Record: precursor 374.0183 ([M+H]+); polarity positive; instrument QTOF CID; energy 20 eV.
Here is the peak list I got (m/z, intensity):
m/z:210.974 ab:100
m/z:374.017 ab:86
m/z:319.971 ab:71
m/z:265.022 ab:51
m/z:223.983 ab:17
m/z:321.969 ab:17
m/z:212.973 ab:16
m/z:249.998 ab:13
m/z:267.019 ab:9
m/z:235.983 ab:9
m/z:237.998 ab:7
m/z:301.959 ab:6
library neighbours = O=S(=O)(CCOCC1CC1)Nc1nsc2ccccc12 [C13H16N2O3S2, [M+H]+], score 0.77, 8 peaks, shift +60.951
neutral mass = 373.0096
formula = C13H16BrN3O3S
fragments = 319.971 C9H11BrN3O3S+, 301.959 C9H9BrN3O2S+
name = N-{4-bromo-1H-pyrrolo[2,3-c]pyridin-5-yl}-2-(cyclopropylmethoxy)ethane-1-sulfonamide
smiles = [nH]1ccc2c(Br)c(NS(=O)(=O)CCOCC3CC3)ncc12
